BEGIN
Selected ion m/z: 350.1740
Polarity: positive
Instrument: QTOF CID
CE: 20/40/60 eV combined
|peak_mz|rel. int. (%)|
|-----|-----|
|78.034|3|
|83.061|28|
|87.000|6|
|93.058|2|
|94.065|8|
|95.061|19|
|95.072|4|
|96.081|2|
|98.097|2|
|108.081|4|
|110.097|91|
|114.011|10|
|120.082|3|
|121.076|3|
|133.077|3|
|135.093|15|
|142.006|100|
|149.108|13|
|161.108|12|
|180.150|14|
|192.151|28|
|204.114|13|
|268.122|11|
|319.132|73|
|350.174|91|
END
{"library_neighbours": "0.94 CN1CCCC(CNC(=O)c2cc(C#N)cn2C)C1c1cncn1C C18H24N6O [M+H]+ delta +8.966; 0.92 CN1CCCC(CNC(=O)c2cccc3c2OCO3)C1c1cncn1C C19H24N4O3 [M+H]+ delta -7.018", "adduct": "[M+H]+", "formula": "C17H24ClN5O", "precursor_ion": "C17H25ClN5O+", "fragments": "319.132 C16H20ClN4O+; 180.150 C10H18N3+; 149.108 C9H13N2+; 142.006 C6H5ClNO+; 135.093 C8H11N2+; 110.097 C7H12N+; 95.061 C5H7N2+; 83.061 C4H7N2+", "smiles": "CN1CCCC(CNC(=O)c2cc(Cl)cn2C)C1c1cncn1C"}
